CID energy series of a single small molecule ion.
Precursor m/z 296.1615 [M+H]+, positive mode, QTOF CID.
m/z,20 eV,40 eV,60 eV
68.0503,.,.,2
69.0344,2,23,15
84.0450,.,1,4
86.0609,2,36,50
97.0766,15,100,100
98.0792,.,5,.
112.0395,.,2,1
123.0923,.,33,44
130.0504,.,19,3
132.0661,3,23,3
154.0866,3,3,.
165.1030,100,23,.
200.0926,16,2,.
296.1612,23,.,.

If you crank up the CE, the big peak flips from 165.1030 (C9H13N2O+) to 97.0766 (C5H9N2+).
Q: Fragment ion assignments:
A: 200.0926 C9H14NO4+, 165.1030 C9H13N2O+, 132.0661 C5H10NO3+, 130.0504 C5H8NO3+, 123.0923 C7H11N2+, 97.0766 C5H9N2+, 86.0609 C4H8NO+, 69.0344 C4H5O+
Q: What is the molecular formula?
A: C14H21N3O4
Q: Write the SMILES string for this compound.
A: Cc1cc(C)n(C(C)CC(=O)N2CCOC(C(=O)O)C2)n1
